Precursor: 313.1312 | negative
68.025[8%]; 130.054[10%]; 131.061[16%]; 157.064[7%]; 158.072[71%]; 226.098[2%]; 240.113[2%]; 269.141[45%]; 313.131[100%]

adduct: [M-H]-
neutral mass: 314.1379
formula: C16H18N4O3
fragments: 269.141 C15H17N4O-, 158.072 C9H8N3-, 68.025 C2H2N3-
groups: carboxylic acid, amide, benzene ring
smiles: Cc1cc(-n2cncn2)ccc1C(=O)NC1(C(=O)O)CCCC1
instrument: Bruker timsTOF Pro 2
collision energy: stepped 20/40/60 eV
ccs: 181.5
